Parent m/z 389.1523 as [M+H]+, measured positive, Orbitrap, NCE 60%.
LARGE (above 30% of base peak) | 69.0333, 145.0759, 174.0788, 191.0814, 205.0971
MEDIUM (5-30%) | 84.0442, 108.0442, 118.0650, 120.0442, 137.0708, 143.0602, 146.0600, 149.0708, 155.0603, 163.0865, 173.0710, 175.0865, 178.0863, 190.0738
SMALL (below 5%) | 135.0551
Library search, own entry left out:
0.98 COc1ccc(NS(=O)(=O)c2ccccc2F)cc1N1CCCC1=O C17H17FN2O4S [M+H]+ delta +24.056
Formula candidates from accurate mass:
C20H24N2O4S (-1.7 ppm), C21H25O5P (+2.7 ppm), C14H30Cl2N4O2S (-4.2 ppm); 64 CHNOPSFCl formulas within 5 ppm
Composition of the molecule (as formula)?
C20H24N2O4S
Formula, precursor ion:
C20H25N2O4S+
Identify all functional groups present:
lactam; methoxy; aniline nitrogen; sulfonamide; benzene ring
Any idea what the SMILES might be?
COc1ccc(NS(=O)(=O)c2c(C)cc(C)cc2C)cc1N1CCCC1=O
